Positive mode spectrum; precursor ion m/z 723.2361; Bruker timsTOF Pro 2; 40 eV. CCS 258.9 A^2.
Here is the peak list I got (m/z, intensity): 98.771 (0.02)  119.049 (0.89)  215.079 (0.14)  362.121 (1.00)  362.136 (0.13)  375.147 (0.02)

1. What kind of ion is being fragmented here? [2M+H]+
2. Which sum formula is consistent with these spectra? C19H20FNO3S
3. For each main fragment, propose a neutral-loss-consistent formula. 362.121 C19H21FNO3S+, 119.049 C8H7O+
4. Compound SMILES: Cc1ccc(C(=O)N(Cc2ccccc2F)C2CCS(=O)(=O)C2)cc1
